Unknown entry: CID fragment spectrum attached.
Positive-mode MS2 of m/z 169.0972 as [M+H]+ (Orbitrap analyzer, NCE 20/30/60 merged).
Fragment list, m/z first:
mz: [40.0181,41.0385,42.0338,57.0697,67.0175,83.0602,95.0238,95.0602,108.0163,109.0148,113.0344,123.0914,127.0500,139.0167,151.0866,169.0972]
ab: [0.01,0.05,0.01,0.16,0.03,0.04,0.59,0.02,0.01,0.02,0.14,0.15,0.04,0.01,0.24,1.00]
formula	C8H12N2O2
name	1-ISOBUTYL-1H-PYRAZOLE-3-CARBOXYLIC ACID
smiles	CC(C)Cn1ccc(C(=O)O)n1
